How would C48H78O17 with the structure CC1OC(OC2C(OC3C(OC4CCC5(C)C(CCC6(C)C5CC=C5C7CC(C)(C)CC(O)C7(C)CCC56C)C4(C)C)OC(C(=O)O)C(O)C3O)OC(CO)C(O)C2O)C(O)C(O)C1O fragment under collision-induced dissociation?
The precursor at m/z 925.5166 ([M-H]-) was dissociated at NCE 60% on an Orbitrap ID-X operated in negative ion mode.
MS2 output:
59.013	79	C2H3O2-
71.013	100	C3H3O2-
85.029	63	C4H5O2-
99.008	34	C4H3O3-
113.024	28	C5H5O3-
